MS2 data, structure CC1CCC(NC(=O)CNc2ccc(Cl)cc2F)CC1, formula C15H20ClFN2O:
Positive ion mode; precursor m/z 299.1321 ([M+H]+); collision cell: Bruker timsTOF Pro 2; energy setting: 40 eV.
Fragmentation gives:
158.0171:999 110.9996:77 97.1010:65 102.0341:32 114.1277:23
CCS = 175.4
